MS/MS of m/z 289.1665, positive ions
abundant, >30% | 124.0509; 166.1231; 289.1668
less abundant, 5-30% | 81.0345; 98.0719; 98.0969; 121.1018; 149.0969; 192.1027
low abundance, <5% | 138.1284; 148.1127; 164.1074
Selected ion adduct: [M+H]+. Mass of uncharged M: 288.1586. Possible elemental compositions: C12H21FN4O3 (-1.9 ppm), C15H20N4O2 (+2.1 ppm), C15H28OS2 (+3.7 ppm); 15 CHNOPSFCl formulas within 10 ppm. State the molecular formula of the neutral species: C15H20N4O2. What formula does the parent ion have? C15H21N4O2+. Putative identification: 2-(furan-2-yl)-N-(1-methyl-1H-pyrazol-5-yl)azepane-1-carboxamide. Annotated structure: Cn1nccc1NC(=O)N1CCCCCC1c1ccco1. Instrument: Bruker timsTOF Pro 2. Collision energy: 20 eV. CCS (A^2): 166.7.
